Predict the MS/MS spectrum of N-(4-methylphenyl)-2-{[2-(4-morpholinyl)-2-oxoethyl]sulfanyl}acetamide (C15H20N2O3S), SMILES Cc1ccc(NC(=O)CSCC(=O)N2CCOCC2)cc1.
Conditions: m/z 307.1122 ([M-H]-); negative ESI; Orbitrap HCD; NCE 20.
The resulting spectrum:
strong (>30%): 86.991 [C3H3OS-] 148.077 [C9H10NO-] 220.044 [C11H10NO2S-] 307.112 [C15H19N2O3S-]
medium (5-30%): 41.003 [C2HO-] 106.066 [C7H8N-] 178.033 [C9H8NOS-] 273.124
